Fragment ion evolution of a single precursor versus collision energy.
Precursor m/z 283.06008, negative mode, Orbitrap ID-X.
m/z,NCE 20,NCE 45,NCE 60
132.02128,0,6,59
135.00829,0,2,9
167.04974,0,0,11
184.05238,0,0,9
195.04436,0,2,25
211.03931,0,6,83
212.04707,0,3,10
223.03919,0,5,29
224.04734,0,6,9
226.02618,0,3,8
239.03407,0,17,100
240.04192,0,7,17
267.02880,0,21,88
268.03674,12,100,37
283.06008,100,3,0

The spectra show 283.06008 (C16H11O5-) as the strongest signal at low energy, with 239.03407 (C14H7O4-) taking its place at high energy.
- Adduct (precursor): [M-H]-
- Formula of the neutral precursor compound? C16H12O5
- Chemical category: Isoflavonoids / O-methylated isoflavonoids
- SMILES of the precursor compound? COc1ccc(-c2coc3cc(O)cc(O)c3c2=O)cc1
- Can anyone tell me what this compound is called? biochanin A
- Known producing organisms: Trifolium pratense, Trifolium repens, Cicer arietinum and 72 more
